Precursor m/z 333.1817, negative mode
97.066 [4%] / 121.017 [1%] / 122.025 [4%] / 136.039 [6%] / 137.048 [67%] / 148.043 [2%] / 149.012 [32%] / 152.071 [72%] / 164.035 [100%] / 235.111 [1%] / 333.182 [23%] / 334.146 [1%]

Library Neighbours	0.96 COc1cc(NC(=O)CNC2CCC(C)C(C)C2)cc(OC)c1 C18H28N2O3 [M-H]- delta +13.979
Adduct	[M-H]-
Candidate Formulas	C18H26N2O4 (-0.8 ppm), C19H22N6 (-4.8 ppm), C8H25ClF2N10 (-9.1 ppm); 28 CHNOPSFCl formulas within 10 ppm
Formula	C18H26N2O4
Fragments	164.035 C8H6NO3-, 152.071 C8H10NO2-, 137.048 C7H7NO2-
Smiles	C1CCCC2C1OCCN2CC(=O)Nc1cc(OC)cc(OC)c1
Instrument	Bruker timsTOF Pro 2
Collision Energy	40 eV
Ccs	187.1
